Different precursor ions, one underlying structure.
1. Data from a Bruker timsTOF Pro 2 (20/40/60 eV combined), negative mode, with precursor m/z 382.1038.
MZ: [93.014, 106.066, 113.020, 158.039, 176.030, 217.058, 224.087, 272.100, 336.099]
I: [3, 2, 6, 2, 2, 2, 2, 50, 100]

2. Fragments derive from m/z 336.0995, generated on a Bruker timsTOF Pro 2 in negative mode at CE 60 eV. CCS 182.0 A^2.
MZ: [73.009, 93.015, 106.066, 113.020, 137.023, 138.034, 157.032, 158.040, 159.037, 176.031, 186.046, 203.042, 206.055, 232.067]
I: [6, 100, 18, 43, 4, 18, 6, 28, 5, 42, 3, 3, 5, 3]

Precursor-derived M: 337.1056 from 382.1038 as [M+HCOO]-; 337.1068 from 336.0995 as [M-H]-.
Give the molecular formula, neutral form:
C16H17F2N3OS
Fragmentation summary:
from the [M+HCOO]- precursor, 336.099 C16H16F2N3OS-; 272.100 C15H12F2N3-
What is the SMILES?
CS(=O)C1(CNc2ccc(-c3c(F)cccc3F)nn2)CCC1
Name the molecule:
6-(2,6-difluorophenyl)-N-[(1-methanesulfinylcyclobutyl)methyl]pyridazin-3-amine
